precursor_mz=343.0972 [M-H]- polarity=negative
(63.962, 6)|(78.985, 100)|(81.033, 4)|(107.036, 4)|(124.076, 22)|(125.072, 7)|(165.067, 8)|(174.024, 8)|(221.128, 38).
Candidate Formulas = C10H16F4N6OS (+0.7 ppm), C14H20N2O6S (+0.8 ppm), C9H18ClF5N4O2 (+1.8 ppm), C8H18F5N4O3P (+2.3 ppm), C15H13F5N4 (-4.5 ppm); 92 CHNOPSFCl formulas within 10 ppm
Formula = C14H20N2O6S
Precursor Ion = C14H19N2O6S-
Groups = carboxylic acid, amide, sulfonamide, pyrrolidine, furan
Smiles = Cc1oc(CN(C)C(=O)C2CCCN2S(C)(=O)=O)cc1C(=O)O
Instrument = Bruker timsTOF Pro 2
Collision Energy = 40 eV
Ccs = 198.0
